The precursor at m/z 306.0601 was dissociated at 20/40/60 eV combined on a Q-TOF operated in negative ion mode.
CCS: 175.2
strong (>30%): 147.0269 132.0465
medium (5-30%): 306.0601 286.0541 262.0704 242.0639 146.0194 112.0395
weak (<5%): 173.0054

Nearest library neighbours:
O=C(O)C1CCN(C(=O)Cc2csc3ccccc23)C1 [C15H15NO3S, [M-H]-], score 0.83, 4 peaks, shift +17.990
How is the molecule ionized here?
[M-H]-
Composition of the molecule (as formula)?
C15H14FNO3S
Product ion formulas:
286.0541 C15H12NO3S-, 262.0704 C14H13FNOS-, 242.0639 C14H12NOS-, 147.0269 C9H7S-, 146.0194 C9H6S-, 132.0465 C5H7FNO2-, 112.0395 C5H6NO2-
Losses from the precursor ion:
FH (hydrogen fluoride) to 286.0541; CO2 (carbon dioxide) to 262.0704
Present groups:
carboxylic acid; amide; benzene ring; pyrrolidine; thiophene
Annotated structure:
c12ccccc1scc2CC(=O)N1CCC(F)(C(=O)O)C1
